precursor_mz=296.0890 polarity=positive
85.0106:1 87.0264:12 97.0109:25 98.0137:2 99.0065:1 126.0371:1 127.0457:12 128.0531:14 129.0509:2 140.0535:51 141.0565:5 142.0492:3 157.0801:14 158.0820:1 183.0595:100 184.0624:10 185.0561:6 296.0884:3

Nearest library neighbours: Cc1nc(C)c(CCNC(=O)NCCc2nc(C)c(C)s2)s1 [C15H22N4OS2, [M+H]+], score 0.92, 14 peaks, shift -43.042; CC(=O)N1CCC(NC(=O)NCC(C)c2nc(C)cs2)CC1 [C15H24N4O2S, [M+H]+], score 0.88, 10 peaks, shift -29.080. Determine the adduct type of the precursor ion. [M+H]+. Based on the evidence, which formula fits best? C13H17N3OS2. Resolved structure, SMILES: N(CCc1nc(C)c(C)s1)C(=O)NCc1cccs1. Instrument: Bruker timsTOF Pro 2. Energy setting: stepped 20/40/60 eV. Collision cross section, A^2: 166.5.
